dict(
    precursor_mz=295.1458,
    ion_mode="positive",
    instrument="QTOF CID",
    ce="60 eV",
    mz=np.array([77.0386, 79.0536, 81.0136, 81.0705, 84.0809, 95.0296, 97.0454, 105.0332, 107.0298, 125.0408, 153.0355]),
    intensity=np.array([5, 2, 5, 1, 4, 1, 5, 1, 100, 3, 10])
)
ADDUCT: [M+H]+
FORMULA: C15H19FN2O3
SMILES: CC1(C)NC(=O)CCC1NC(=O)c1ccc(CO)c(F)c1
